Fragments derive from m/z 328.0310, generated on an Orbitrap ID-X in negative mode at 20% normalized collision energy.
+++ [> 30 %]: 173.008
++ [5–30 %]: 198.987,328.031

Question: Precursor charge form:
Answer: [M-H]-
Question: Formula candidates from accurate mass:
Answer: C13H10ClF2N3O3 (+1.2 ppm), C16H12ClN3OS (-2.1 ppm), C11H15ClF2NO4P (-3.8 ppm), C10H17Cl2N3O3S (+4.6 ppm), C11H14F3NO3S2 (+4.7 ppm); 45 CHNOPSFCl formulas within 5 ppm
Question: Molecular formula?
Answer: C16H12ClN3OS
Question: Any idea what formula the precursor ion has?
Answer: C16H11ClN3OS-
